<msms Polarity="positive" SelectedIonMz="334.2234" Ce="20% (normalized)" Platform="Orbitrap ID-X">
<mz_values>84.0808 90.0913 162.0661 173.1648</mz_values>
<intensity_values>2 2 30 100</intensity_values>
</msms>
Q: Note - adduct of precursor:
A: [M+H]+
Q: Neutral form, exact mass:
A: 333.2165
Q: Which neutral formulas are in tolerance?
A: C17H27N5O2 (-1.1 ppm), C12H27F4N5O (+2.9 ppm), C14H28FN5O3 (-4.5 ppm); 6 CHNOPSFCl formulas within 5 ppm
Q: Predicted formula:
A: C17H27N5O2
Q: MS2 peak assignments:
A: 173.1648 C9H21N2O+, 162.0661 C8H8N3O+
Q: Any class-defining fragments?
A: 84.0808 = tetrahydropyridinium (piperidine type)
Q: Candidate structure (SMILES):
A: CN(CCCO)C1CCN(C(=O)Nc2ccc(C3CC3)nn2)CC1
